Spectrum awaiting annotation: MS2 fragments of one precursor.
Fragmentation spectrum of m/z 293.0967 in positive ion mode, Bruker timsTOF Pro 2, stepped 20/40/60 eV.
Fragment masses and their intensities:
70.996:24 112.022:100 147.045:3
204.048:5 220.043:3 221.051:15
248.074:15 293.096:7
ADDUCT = [M+H]+
FORMULA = C14H16N2O3S
SMILES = Cc1nc(COc2ccc(OC(C)C(N)=O)cc2)cs1
